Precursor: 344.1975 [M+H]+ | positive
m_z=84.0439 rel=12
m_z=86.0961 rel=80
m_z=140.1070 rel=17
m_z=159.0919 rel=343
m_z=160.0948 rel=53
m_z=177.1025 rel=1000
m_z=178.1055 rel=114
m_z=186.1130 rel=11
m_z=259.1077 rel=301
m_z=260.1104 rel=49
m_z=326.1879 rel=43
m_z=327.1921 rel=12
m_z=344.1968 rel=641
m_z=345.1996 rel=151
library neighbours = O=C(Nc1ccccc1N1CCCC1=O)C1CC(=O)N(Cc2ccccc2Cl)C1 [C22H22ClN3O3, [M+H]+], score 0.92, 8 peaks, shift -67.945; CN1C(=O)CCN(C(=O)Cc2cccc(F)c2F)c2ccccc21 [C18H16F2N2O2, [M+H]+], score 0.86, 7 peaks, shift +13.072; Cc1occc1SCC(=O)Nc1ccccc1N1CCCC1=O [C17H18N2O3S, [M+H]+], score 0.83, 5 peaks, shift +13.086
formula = C19H25N3O3
precursor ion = C19H26N3O3+
smiles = CC(C)CN1CC(C(=O)Nc2ccccc2N2CCCC2=O)CC1=O
instrument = Bruker timsTOF Pro 2
collision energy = 20 eV
ccs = 175.8
